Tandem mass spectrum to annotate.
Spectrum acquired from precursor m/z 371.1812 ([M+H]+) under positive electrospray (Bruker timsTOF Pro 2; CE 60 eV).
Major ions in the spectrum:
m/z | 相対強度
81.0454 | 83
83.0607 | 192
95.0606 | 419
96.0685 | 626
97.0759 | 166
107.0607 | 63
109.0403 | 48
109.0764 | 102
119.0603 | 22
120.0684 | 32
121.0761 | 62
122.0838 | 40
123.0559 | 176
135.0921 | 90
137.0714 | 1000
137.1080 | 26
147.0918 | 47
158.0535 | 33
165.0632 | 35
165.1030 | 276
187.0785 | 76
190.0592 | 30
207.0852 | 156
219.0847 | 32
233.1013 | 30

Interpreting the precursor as [M+H]+ gives M = 371.1812 - 1.0073, i.e. 370.1739 Da.
Mass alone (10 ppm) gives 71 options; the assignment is C16H21F3N6O, error +2.8 ppm, RDBE 8.
Taking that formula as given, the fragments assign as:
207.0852 C7H10F3N4+, loss of C9H12N2O
165.1030 C9H13N2O+, loss of C7H9F3N4
137.0714 C7H9N2O+, loss of C9H13F3N4
123.0559 C6H7N2O+, loss of C10H15F3N4
97.0759 C5H9N2+, loss of C11H13F3N4O
95.0606 C5H7N2+, loss of C11H15F3N4O
83.0607 C4H7N2+, loss of C12H15F3N4O
Proposed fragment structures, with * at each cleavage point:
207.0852 *Nc1nc(N(C)C)cc(C(F)(F)F)n1
165.1030 *C1CCCOC1c1nccn1C
137.0714 *CCOC(*)c1nccn1C
123.0559 *COC(*)c1nccn1C
Everything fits N4,N4-dimethyl-N2-[(2S,3S)-2-(1-methyl-1H-imidazol-2-yl)oxan-3-yl]-6-(trifluoromethyl)pyrimidine-2,4-diamine, C16H21F3N6O, SMILES CN(C)c1cc(C(F)(F)F)nc(NC2CCCOC2c2nccn2C)n1.
